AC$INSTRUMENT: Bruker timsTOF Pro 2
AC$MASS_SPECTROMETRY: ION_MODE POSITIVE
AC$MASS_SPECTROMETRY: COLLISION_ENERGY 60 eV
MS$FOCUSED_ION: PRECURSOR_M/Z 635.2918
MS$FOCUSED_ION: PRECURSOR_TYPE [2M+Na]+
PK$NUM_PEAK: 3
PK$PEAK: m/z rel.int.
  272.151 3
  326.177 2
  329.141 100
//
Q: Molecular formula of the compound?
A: C15H22N4OS
Q: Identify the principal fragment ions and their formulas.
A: 329.141 C15H22N4NaOS+
